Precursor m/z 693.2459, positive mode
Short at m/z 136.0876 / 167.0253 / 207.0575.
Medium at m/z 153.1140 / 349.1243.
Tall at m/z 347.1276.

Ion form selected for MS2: [2M+H]+. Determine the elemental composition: C17H19ClN4O2. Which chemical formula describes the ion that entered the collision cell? C34H39Cl2N8O4+. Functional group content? amide, benzene ring, aryl chloride. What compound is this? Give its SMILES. Cc1nnc(CNC(=O)C2CCOc3ccc(Cl)cc32)n1C1CC1. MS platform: Bruker timsTOF Pro 2. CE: stepped 20/40/60 eV. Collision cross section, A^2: 240.7.
